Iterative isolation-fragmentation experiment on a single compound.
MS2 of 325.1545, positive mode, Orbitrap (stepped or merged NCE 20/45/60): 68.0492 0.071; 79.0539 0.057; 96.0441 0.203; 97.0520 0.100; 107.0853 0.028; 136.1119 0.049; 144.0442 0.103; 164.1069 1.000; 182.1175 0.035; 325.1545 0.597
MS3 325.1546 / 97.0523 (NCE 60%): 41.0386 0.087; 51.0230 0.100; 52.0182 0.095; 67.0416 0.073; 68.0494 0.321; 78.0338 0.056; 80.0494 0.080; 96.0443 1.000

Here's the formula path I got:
C19H21N2O3+, minus C14H14NO2 gives C5H7NO+
Adduct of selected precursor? [M+H]+
Elemental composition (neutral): C19H20N2O3
Any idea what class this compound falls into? Organoheterocyclic compounds > Indoles and derivatives > Indolecarboxylic acids and derivatives
Name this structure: dolasetron
Enter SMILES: O=C(OC1CC2CC3CC(C1)N2CC3=O)c1c[nH]c2ccccc12
